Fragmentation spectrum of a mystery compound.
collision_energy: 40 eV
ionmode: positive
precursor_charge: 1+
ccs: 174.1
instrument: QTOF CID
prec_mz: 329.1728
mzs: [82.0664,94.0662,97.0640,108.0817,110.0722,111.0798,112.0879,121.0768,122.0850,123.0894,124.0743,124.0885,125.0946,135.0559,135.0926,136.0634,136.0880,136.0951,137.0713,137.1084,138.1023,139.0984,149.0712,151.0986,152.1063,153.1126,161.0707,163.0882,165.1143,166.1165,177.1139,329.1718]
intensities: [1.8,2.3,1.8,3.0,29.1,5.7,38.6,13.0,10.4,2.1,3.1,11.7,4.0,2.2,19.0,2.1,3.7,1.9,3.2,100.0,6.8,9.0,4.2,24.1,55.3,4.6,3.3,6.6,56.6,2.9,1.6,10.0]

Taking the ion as [M+H]+, the neutral mass is 329.1728 - 1.0073 = 328.1655 Da.
46 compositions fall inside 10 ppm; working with C16H20N6O2 (+2.3 ppm; RDBE 10).
Assign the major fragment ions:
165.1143 C8H13N4+, loss of C8H8N2O2
151.0986 C7H11N4+, loss of C9H10N2O2
137.1084 C8H13N2+, loss of C8H8N4O2
135.0926 C8H11N2+, loss of C8H10N4O2
124.0885 C6H10N3+, loss of C10H11N3O2
122.0850 C7H10N2+, loss of C9H11N4O2
121.0768 C7H9N2+, loss of C9H12N4O2
112.0879 C5H10N3+, loss of C11H11N3O2
110.0722 C5H8N3+, loss of C11H13N3O2
The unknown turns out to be N-(3-cyano-4,5-dimethylfuran-2-yl)-2-{3-ethyl-5H,6H,7H,8H-[1,2,4]triazolo[4,3-a]pyrazin-7-yl}acetamide; its formula is C16H20N6O2 and its SMILES is CCc1nnc2n1CCN(CC(=O)Nc1oc(C)c(C)c1C#N)C2.
